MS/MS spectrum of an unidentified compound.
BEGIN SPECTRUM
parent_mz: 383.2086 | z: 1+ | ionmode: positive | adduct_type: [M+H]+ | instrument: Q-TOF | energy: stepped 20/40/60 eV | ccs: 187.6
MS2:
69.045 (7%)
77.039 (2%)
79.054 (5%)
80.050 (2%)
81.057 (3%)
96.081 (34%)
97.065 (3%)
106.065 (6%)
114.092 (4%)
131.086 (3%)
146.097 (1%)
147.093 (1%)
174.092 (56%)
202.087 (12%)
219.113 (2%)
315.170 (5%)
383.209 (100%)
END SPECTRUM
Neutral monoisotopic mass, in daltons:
382.2005
Assign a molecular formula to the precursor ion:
C21H27N4O3+
Top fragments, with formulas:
202.087 C12H12NO2+; 174.092 C11H12NO+; 96.081 C6H10N+
Can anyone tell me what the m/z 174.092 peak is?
C11H12NO+
Interpret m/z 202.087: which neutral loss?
C9H15N3O
What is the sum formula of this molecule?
C21H26N4O3
Number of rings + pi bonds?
11
Functional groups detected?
amide; lactam; alcohol; benzene ring; imidazole
Candidate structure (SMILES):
O=C(Cc1ccc(N2CCCC2=O)cc1)NC1CC(Cn2ccnc2)CC1O
